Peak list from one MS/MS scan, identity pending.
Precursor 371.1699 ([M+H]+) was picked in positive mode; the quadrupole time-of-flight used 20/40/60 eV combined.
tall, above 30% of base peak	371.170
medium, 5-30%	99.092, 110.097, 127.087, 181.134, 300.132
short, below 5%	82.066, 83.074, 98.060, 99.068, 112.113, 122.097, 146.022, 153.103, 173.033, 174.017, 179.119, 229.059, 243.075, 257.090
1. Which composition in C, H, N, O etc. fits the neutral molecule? C17H21F3N4O2
2. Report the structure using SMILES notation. CN1CCC(N2CCC(NC(=O)c3cccc(C(F)(F)F)n3)CC2)C1=O
3. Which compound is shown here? N-[1-(1-methyl-2-oxopyrrolidin-3-yl)piperidin-4-yl]-6-(trifluoromethyl)pyridine-2-carboxamide
